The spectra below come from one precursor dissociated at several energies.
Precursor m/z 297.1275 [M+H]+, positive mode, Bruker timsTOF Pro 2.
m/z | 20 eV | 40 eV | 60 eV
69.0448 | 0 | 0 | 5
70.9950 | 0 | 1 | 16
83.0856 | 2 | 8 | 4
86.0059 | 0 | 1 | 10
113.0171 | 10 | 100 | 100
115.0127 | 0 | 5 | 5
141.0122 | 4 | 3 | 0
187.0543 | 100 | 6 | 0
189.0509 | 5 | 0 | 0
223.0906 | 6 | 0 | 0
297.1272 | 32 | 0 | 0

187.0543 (C7H11N2O2S+) rules the low-energy spectrum, and 113.0171 (C4H5N2S+) rules the high-energy one.
Q: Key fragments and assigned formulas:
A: 187.0543 C7H11N2O2S+, 113.0171 C4H5N2S+
Q: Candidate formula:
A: C14H20N2O3S
Q: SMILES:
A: CCOC(=O)Cc1csc(NC(=O)CC2CCCC2)n1
Q: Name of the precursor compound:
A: ethyl 2-[2-(2-cyclopentylacetamido)-1,3-thiazol-4-yl]acetate
